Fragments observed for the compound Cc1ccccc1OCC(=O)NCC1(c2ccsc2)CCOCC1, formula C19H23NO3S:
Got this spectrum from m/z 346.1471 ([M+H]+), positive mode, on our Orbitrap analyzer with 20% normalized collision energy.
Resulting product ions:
above 30% of base peak: 166.0861 [C9H12NO2+] 346.1463 [C19H24NO3S+]. 5-30%: 83.0489 [C5H7O+] 97.0646 [C6H9O+] 121.0647 [C8H9O+] 135.0261 [C8H7S+] 137.0418 [C8H9S+] 163.0574 [C10H11S+] 178.0861 [C10H12NO2+] 181.0681 [C10H13OS+] 232.1333 [C14H18NO2+] 262.1436 [C15H20NO3+].
